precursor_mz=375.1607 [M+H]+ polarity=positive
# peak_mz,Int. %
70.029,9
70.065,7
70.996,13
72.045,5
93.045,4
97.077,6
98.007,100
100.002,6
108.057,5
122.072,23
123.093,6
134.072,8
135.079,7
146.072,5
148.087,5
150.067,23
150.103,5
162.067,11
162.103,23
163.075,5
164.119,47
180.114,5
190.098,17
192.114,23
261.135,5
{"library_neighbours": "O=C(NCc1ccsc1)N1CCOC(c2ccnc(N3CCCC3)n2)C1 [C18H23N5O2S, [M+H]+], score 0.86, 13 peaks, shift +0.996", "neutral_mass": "374.1525", "candidate_formulas": "C17H22N6O2S (+2.5 ppm), C16H24ClFN4O3 (+3.5 ppm), C9H27ClN10S2 (-4.2 ppm), C12H27ClN4O7 (-9.1 ppm); 99 CHNOPSFCl formulas within 10 ppm", "formula": "C17H22N6O2S", "groups": "urea, morpholine, pyrrolidine, thiazole, pyrimidine", "smiles": "O=C(NCc1cscn1)N1CCOC(c2ccnc(N3CCCC3)n2)C1", "instrument": "Bruker timsTOF Pro 2", "collision_energy": "60 eV", "ccs": "178.7"}
